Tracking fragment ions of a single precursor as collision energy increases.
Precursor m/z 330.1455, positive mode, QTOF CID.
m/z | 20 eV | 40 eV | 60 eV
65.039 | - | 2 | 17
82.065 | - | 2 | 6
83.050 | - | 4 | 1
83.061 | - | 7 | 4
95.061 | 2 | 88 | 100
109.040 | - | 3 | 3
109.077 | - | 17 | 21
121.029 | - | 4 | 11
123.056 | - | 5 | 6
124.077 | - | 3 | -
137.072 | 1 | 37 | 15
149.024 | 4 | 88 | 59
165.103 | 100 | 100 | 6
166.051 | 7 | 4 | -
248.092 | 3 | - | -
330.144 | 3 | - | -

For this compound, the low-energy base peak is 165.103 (C9H13N2O+) and the high-energy base peak is 95.061 (C5H7N2+).
{"adduct": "[M+H]+", "fragments": "165.103 C9H13N2O+, 149.024 C8H5O3+, 137.072 C7H9N2O+, 121.029 C7H5O2+, 109.077 C6H9N2+, 95.061 C5H7N2+, 65.039 C5H5+", "formula": "C17H19N3O4", "smiles": "Cn1cc(C2OCCCC2NC(=O)c2cccc3c2OCO3)cn1"}
